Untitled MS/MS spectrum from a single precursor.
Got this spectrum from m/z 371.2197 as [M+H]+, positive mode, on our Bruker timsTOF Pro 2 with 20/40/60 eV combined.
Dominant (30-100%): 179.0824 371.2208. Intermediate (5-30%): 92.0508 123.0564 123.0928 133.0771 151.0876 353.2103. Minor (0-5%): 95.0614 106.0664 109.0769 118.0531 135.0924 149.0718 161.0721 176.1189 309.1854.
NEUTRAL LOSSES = H2O (water) to 353.2103
FORMULA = C19H26N6O2
SMILES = CN1CCN(c2ccc(NC(=O)c3cn(C)nc3C3CCOC3)nc2)CC1
